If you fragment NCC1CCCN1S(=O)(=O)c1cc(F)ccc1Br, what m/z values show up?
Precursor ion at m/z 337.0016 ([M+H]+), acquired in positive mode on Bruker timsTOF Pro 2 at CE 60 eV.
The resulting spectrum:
172.940 Th, 1.00 "C6H3BrF+"; 94.022 Th, 0.42 "C6H3F+"; 200.947 Th, 0.20; 82.065 Th, 0.05 "C5H8N+"; 84.082 Th, 0.03 "C5H10N+"; 93.013 Th, 0.03 "C6H2F+"; 80.051 Th, 0.03; 152.935 Th, 0.03
CCS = 161.8
